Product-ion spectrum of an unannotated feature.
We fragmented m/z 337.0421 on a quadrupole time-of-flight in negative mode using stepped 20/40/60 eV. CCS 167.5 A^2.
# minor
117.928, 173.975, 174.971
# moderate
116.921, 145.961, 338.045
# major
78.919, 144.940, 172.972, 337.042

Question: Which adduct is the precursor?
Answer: [M-H]-
Question: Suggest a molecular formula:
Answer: C12H15BrN6O
Question: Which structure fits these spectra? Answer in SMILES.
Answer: CCn1ncc(Br)c1C(=O)Nc1cncnc1N(C)C
